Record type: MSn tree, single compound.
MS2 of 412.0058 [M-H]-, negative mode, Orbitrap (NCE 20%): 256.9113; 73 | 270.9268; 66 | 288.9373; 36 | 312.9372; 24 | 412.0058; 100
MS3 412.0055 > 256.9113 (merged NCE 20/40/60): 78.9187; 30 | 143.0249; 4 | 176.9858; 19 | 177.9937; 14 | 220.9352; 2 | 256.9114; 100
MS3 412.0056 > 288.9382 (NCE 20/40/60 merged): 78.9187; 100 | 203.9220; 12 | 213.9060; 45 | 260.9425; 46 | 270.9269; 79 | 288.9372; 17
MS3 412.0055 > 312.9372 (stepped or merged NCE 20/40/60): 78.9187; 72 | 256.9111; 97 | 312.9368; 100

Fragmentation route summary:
C16H16BrClN3O3- -(C8H13NO2)-> C8H3BrClN2O-
C16H16BrClN3O3- -(C5H9NO)-> C11H7BrClN2O2-
1. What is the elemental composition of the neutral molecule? C16H17BrClN3O3
2. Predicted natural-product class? Alkaloids / Anthranilic acid alkaloids / Quinazoline alkaloids
3. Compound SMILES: n1cn(CC(=O)CC2NCCCC2O)c(=O)c2cc(Cl)c(Br)cc12
4. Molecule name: Halofuginone
